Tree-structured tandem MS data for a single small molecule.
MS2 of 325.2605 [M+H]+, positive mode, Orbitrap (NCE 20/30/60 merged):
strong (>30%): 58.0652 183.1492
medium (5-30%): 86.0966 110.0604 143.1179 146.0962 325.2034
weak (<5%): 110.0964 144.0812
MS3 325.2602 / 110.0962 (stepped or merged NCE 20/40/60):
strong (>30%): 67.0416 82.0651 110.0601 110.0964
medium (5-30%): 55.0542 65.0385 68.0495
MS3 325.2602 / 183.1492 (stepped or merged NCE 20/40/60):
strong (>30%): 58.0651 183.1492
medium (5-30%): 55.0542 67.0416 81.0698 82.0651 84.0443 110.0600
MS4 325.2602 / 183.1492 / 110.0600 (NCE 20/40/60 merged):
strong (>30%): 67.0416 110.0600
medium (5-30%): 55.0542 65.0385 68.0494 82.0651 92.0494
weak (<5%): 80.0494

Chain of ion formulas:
C17H33N4O2+, minus C10H21N3O2 gives C7H12N+
C17H33N4O2+, minus C7H14N2O gives C10H19N2O+, minus C4H11N gives C6H8NO+
1. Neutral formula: C17H32N4O2
2. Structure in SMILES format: CC1(C)CC(NC(=O)NCC(=O)N2CCCCC2)CC(C)(C)N1
